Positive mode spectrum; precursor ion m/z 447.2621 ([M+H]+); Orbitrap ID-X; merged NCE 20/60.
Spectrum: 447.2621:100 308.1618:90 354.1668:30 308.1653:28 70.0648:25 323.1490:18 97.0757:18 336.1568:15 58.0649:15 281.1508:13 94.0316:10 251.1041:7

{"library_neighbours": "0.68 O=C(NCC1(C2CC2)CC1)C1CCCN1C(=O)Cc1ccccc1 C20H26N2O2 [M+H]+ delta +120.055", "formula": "C24H30N8O", "fragments": "323.1490 C16H17N7O+; 308.1618 C16H18N7+; 70.0648 C4H8N+", "class": "Organoheterocyclic compounds > Diazinanes > Piperazines", "smiles": "CN1CCN(c2ccc(Nc3ncc4cc5n(c4n3)C3(CCCCC3)CNC5=O)nc2)CC1", "name": "Trilaciclib"}
